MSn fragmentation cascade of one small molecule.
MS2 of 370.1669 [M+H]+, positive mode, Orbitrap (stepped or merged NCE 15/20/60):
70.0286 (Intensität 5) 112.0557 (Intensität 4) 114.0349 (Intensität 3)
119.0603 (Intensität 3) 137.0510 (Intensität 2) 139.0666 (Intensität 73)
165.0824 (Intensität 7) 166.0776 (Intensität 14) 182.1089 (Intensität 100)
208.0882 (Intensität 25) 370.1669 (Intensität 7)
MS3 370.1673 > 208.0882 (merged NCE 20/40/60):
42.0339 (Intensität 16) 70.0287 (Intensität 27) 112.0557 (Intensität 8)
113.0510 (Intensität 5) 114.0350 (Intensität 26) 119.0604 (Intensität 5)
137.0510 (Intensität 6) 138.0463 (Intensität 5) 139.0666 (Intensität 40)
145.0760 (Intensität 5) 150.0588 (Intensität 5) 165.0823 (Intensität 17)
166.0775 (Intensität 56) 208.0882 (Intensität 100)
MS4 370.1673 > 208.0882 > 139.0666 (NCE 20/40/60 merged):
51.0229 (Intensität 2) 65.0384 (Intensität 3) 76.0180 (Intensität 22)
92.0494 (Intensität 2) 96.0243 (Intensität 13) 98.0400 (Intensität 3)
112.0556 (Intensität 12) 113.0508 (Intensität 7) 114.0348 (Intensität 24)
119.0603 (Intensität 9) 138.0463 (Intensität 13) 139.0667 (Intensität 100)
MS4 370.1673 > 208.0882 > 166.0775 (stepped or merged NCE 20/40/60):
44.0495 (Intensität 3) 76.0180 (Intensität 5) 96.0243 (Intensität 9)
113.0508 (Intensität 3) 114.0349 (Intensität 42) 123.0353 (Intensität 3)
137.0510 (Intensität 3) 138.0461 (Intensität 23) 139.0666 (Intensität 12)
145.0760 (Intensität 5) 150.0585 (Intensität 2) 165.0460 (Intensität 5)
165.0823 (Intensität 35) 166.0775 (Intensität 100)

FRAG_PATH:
C19H21FN5O2+ -(C9H10N2O)-> C10H11FN3O+ -(C3H3NO)-> C7H8FN2+
C19H21FN5O2+ -(C9H10N2O)-> C10H11FN3O+ -(C2H2O)-> C8H9FN3+
Empirical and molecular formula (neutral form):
C19H20FN5O2
SMILES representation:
O=C1NCCc2ccc(NC(=O)N3CCN(c4ncccc4F)CC3)cc21
